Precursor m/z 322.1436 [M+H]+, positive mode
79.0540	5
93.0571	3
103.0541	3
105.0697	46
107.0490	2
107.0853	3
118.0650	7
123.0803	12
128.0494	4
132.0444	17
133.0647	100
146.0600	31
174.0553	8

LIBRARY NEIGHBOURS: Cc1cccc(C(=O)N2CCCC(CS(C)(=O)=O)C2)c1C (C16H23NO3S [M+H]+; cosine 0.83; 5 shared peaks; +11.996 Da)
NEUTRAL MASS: 321.1365
CANDIDATE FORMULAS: C20H19NO3 (-0.5 ppm), C14H20N5O2P (+2.7 ppm), C9H22ClF2N5O3 (-5.0 ppm); 22 CHNOPSFCl formulas within 5 ppm
FORMULA: C20H19NO3
GROUPS: carboxylic acid, ketone, benzene ring, indole
SMILES: Cc1ccc(C(=O)CC(C(=O)O)c2c[nH]c3ccccc23)c(C)c1
NAME: Auxinole
INSTRUMENT: Orbitrap ID-X
COLLISION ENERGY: NCE 60%
